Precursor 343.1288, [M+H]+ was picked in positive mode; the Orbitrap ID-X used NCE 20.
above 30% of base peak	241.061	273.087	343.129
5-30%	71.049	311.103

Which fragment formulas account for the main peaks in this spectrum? 273.087 C14H13N2O4+, 241.061 C13H9N2O3+, 71.049 C4H7O+. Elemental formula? C18H18N2O5. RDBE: 11. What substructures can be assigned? ester, amide, methoxy, benzene ring, pyridine. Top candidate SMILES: COC(=O)c1ccccc1NC(=O)c1ccnc(OC2CCOC2)c1.
